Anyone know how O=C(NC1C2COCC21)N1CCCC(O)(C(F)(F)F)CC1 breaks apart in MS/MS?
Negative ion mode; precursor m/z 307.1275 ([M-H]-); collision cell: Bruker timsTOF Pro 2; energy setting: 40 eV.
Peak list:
138.0534	2	C5H7F3N-
112.0763	100	C6H10NO-
95.0503	4	C6H7O-
84.0454	6	C4H6NO-
68.9962	19	CF3-
68.0509	4	C4H6N-
